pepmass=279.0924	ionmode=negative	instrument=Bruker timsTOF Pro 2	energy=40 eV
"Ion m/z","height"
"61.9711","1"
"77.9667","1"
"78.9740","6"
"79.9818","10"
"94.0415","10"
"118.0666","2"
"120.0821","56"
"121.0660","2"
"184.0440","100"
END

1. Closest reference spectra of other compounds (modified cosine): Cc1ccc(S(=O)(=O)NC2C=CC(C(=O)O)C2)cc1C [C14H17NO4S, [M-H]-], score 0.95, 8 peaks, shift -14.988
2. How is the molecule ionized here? [M-H]-
3. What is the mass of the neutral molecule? 280.0994
4. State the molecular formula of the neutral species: C12H16N4O2S
5. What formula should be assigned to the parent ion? C12H15N4O2S-
6. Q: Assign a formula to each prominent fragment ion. 184.0440 C8H10NO2S-, 94.0415 C4H4N3-, 79.9818 H2NO2S-, 78.9740 HNO2S-
7. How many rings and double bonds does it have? 7
8. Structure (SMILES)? Cc1ccc(S(=O)(=O)NC(C)c2nc[nH]n2)cc1C
